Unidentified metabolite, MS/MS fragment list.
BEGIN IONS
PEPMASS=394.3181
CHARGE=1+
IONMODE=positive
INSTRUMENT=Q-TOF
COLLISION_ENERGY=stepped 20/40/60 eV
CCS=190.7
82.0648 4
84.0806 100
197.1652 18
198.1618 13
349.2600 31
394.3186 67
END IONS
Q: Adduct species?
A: [M+H]+
Q: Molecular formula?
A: C21H39N5O2
Q: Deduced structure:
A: CN1CCCC1C(=O)N1CCN(C(=O)NCC2(N(C)C)CCCCCC2)CC1
Q: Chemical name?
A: N-{[1-(dimethylamino)cycloheptyl]methyl}-4-(1-methylpyrrolidine-2-carbonyl)piperazine-1-carboxamide
